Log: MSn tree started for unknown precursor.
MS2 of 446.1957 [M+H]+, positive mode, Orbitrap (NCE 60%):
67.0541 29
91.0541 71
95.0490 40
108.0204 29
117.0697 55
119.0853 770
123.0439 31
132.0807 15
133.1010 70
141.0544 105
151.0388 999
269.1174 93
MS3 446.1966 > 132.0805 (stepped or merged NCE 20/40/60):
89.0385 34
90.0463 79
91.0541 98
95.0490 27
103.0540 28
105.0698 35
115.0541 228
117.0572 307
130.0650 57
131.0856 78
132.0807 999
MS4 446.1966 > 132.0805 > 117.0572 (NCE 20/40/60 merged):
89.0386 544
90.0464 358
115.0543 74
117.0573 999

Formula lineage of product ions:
C27H28NO5+ -(C18H18O5)-> C9H10N+ -(CH3)-> C8H7N+
- Molecular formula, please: C27H27NO5
- Write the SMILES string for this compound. COc1ccc(C(=O)NC2(C(=O)O)Cc3ccccc3C2)cc1OCCc1cccc(C)c1
